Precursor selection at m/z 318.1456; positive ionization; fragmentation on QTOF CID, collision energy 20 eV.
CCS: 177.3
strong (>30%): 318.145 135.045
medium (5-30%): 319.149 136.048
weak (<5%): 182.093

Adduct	[M+H]+
Neutral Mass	317.1376
Formula	C16H19N3O4
Groups	tertiary amine; benzene ring; morpholine
Smiles	Cc1nnc(C2CN(Cc3cccc4c3OCO4)CC(C)O2)o1
